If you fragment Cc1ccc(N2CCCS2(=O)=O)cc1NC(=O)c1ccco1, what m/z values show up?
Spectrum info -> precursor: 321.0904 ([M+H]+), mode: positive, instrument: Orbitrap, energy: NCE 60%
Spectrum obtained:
69.0333(0.05) C4H5O+
91.0541(0.11) C7H7+
95.0126(1.00) C5H3O2+
117.0570(0.05) C8H7N+
118.0650(0.20) C8H8N+
130.0651(0.05) C9H8N+
131.0728(0.06) C9H9N+
133.0759(0.14) C8H9N2+
136.0756(0.13) C8H10NO+
144.0807(0.46) C10H10N+
146.0964(0.07) C10H12N+
158.0838(0.05) C10H10N2+
159.0916(0.29) C10H11N2+
161.0709(0.27) C9H9N2O+
210.0583(0.07) C10H12NO2S+
211.0866(0.07) C13H11N2O+
229.0973(0.32) C13H13N2O2+
239.0817(0.05) C14H11N2O2+
